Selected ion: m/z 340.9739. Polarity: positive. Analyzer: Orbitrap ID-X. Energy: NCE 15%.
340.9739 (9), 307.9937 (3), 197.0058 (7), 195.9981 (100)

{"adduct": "[M+H]+", "formula": "C14H10Cl2N2S2", "fragments": "197.0058 C9H8ClNS+, 195.9981 C9H7ClNS+", "smiles": "Clc1ccc(SCC#CCSc2ccc(Cl)cn2)nc1"}
